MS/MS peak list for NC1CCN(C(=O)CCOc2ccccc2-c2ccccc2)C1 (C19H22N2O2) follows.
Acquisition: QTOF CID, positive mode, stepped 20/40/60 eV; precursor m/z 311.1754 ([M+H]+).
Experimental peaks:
# > 30 %
311.176,141.103,70.065
# 5–30 %
87.092,85.040,155.086,165.071,153.070
Collision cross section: 171.0
